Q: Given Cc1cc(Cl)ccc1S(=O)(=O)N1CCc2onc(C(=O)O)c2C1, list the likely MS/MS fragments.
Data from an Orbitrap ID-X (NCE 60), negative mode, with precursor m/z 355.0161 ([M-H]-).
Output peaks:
- dominant (over 30%): 140.027 / 203.988 [C7H7ClNO2S-]
- intermediate (5 to 30%): 79.981 [H2NO2S-] / 125.016 [C7H6Cl-] / 188.978 [C7H6ClO2S-]
- minor (up to 5%): 40.019 [C2H2N-] / 77.965 [NO2S-] / 78.973 [HNO2S-]
